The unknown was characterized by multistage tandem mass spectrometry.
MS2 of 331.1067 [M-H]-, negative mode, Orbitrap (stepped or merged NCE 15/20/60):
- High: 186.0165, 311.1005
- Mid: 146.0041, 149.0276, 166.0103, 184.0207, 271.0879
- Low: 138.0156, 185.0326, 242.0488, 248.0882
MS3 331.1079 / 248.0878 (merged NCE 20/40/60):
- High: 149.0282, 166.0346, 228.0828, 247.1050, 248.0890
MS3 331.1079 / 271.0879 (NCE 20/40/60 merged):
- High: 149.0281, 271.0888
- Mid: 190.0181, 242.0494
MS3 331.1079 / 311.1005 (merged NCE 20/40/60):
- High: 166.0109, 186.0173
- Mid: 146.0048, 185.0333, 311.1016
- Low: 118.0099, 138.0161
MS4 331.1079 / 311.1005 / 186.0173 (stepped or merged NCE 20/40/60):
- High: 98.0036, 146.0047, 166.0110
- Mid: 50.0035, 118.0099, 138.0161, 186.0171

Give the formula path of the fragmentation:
C15H15F4N2O2-, minus CH3F2NO gives C14H12F2NO-
C15H15F4N2O2-, minus F3H3 gives C15H12FN2O2-
C15H15F4N2O2-, minus FH gives C15H14F3N2O2-, minus C7H11NO gives C8H3F3NO-
{"formula": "C15H16F4N2O2", "smiles": "NC(=O)C1(CNC(=O)C(F)(F)c2c(F)cccc2F)CCCC1"}
